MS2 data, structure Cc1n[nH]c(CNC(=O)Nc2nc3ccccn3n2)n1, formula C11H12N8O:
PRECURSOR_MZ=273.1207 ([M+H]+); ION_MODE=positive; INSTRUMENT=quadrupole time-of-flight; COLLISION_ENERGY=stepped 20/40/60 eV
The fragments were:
78.0345 3
93.0454 5
96.0562 9 C4H6N3+
113.0826 17 C4H9N4+
135.0670 7 C6H7N4+
161.0460 100 C7H5N4O+
Collision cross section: 163.5
